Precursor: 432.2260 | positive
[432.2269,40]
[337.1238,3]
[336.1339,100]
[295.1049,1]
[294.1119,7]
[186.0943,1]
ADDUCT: [M+Na]+
CANDIDATE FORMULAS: C24H31N3O3 (+0.6 ppm), C19H34F3N3OS (-1.7 ppm), C12H31F4N9S (+2.1 ppm); 55 CHNOPSFCl formulas within 10 ppm
FORMULA: C24H31N3O3
NAME: 3-[(3-cycloheptyl-1,2,4-oxadiazol-5-yl)methyl]-1-(2,3-dihydro-1-benzofuran-3-carbonyl)piperidine
SMILES: O=C(C1COc2ccccc21)N1CCCC(Cc2nc(C3CCCCCC3)no2)C1
INSTRUMENT: Bruker timsTOF Pro 2
COLLISION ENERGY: 40 eV
CCS: 203.5
